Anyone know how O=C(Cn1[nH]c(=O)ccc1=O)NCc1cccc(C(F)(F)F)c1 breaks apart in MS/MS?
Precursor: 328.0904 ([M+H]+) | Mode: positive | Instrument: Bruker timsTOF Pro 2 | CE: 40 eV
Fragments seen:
125.0350 100 C5H5N2O2+
159.0423 81 C8H6F3+
80.0135 24
153.0298 24 C6H5N2O3+
98.0238 9
97.0397 7 C4H5N2O+
175.0364 4
127.0364 3
113.0344 2 C4H5N2O2+
CCS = 173.6
